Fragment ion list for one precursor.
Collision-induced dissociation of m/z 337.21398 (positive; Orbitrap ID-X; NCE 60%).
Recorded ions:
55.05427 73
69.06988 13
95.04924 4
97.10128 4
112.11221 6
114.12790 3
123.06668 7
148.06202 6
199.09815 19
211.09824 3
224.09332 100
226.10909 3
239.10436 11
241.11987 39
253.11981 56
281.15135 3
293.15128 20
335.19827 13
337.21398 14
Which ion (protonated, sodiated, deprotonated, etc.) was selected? [M+H]+. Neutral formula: C19H24N6. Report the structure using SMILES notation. n1c(N2CC(C)CC(C)C2)nc2c(cnn2C)c1Nc1ccccc1.
